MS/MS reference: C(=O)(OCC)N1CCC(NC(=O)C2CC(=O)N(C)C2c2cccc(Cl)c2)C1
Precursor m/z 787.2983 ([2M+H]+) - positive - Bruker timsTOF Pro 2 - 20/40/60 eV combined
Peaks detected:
Intense (above 30% of base peak): 394.1520, 348.1105
Moderate (5-30%): 154.0426, 167.0821
Collision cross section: 274.8
